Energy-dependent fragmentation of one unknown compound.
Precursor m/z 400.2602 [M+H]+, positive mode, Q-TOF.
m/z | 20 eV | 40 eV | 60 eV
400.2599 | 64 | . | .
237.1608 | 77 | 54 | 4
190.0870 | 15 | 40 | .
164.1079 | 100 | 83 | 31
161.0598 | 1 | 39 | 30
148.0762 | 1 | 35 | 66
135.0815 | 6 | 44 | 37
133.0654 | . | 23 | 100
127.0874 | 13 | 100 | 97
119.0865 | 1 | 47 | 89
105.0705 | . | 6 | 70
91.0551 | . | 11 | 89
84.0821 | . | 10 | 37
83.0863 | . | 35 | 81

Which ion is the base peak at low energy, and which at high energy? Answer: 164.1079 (C10H14NO+) and 133.0654 (C9H9O+), respectively.
1. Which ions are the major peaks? 237.1608 C13H21N2O2+, 190.0870 C11H12NO2+, 164.1079 C10H14NO+, 161.0598 C10H9O2+, 148.0762 C9H10NO+, 135.0815 C9H11O+, 133.0654 C9H9O+, 127.0874 C6H11N2O+
2. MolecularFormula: C23H33N3O3
3. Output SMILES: CC1=C(c2ccco2)CN(C(=O)NC2CCN(C(=O)C3CCCCC3)CC2)CC1
